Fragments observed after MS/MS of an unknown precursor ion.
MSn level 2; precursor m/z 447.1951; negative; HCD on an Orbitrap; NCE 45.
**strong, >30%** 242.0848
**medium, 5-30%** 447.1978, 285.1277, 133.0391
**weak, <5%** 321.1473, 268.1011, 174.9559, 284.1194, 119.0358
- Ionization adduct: [M-H]-
- Neutral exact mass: 448.2023
- What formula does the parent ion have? C24H24FN6O2-
- Fragment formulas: 321.1473 C17H17N6O-, 285.1277 C14H14FN6-, 242.0848 C12H9FN5-, 133.0391 C5H3N5-
- What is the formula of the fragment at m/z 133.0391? C5H3N5-
- Seeing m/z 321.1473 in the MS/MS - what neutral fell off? C7H7FO
- So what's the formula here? C24H25FN6O2
- Hydrogen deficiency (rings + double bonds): 15
- What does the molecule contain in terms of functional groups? amide; benzene ring; pyrazole; pyrimidine; aryl fluoride
- Annotated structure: CC(C)Oc1ccc(C(=O)NCCn2ncc3c(NCc4ccc(F)cc4)ncnc32)cc1
